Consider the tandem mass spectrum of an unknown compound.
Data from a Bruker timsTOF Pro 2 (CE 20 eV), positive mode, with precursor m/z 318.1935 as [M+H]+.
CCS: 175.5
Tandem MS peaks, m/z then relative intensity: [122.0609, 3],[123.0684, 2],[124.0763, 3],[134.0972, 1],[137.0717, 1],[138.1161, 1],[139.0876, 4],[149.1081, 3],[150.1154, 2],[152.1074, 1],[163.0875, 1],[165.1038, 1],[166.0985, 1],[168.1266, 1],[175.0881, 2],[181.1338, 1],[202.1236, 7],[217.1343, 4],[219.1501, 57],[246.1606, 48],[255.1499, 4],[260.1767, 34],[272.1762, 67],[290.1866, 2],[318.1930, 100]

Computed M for [M+H]+: 318.1935 - 1.0073 = 317.1862
16 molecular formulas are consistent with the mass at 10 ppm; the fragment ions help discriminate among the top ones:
C15H28ClN3O2 -2.5 ppm, 33%
C16H23N5O2 +3.3 ppm, 93%
C11H24ClN9 +6.0 ppm, 52%
C16H23N5O2 is favoured by the fragmentation data (+3.3 ppm; RDBE 8).
Which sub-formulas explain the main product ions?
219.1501 C13H19N2O+, loss of C3H5N3O
217.1343 C13H17N2O+, loss of C3H7N3O
202.1236 C13H16NO+, loss of C3H8N4O
149.1081 C9H13N2+, loss of C7H11N3O2
139.0876 C7H11N2O+, loss of C9H13N3O
Fragment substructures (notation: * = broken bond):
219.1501 *C1CCCCC1NCc1cc(OC)ccn1
217.1343 *C1CCCCC1NCc1cc(OC)ccn1
139.0876 *NCc1cc(OC)ccn1
The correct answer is {1-[(1R,2S)-2-{[(4-methoxypyridin-2-yl)methyl]amino}cyclohexyl]-1H-1,2,3-triazol-4-yl}methanol, C16H23N5O2, SMILES COc1ccnc(CNC2CCCCC2n2cc(CO)nn2)c1.
